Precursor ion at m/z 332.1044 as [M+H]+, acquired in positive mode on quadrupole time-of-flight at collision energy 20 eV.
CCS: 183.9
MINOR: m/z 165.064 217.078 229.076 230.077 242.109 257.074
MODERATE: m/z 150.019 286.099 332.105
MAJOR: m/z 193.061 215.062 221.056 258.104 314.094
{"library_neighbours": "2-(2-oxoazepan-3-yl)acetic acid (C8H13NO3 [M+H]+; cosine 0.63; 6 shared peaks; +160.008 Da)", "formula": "C16H14FN3O4", "fragments": "258.104 C14H13FN3O+; 221.056 C10H9N2O4+; 193.061 C9H9N2O3+", "name": "5-({[(3-fluorophenyl)carbamoyl]methyl}(methyl)carbamoyl)pyridine-2-carboxylic acid", "smiles": "CN(CC(=O)Nc1cccc(F)c1)C(=O)c1ccc(C(=O)O)nc1"}
